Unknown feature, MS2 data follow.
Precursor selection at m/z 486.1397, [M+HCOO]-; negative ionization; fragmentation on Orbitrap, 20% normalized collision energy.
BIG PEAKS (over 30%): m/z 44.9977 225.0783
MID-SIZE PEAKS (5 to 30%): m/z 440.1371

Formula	C22H18F3N5O2
Smiles	O=C(NCCn1ncc2c(=O)n(Cc3ccccc3)cnc21)c1ccccc1C(F)(F)F
